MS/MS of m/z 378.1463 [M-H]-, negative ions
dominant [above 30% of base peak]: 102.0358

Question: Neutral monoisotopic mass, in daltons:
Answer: 379.1532
Question: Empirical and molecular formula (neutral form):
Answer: C21H21N3O4
Question: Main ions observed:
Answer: 102.0358 C7H4N-
Question: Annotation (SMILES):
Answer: CCc1ccccc1NC(=O)COC(=O)c1nn(CC)c(=O)c2ccccc12
Question: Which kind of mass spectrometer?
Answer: Bruker timsTOF Pro 2
Question: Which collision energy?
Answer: 60 eV
Question: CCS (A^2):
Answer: 195.9
